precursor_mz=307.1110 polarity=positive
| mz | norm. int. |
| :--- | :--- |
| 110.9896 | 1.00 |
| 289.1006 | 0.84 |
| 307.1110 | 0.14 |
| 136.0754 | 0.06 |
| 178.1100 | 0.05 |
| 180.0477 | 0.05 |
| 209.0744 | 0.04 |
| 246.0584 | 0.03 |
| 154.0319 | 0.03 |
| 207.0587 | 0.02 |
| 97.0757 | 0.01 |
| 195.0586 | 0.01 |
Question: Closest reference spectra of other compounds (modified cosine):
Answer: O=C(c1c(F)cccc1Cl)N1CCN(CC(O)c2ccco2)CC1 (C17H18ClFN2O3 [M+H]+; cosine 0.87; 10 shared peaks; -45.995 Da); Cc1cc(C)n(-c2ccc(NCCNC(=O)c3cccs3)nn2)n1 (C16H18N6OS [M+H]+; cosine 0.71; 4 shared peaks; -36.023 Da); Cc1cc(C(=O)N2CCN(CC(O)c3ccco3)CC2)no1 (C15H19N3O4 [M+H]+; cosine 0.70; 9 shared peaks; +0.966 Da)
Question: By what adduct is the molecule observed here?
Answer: [M+H]+
Question: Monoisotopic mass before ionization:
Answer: 306.1038
Question: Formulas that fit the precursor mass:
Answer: C15H18N2O3S (-0.3 ppm), C14H20ClFO4 (+1.0 ppm), C23H14O (-2.4 ppm); 28 CHNOPSFCl formulas within 5 ppm
Question: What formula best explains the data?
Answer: C15H18N2O3S
Question: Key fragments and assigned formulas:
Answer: 289.1006 C15H17N2O2S+, 136.0754 C8H10NO+, 110.9896 C5H3OS+
Question: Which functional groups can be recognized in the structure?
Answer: amide, alcohol, tertiary amine, piperazine, furan, thiophene
Question: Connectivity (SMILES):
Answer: O=C(c1cccs1)N1CCN(CC(O)c2ccco2)CC1
Question: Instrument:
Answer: Orbitrap ID-X
Question: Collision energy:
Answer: merged NCE 15/20/30/60
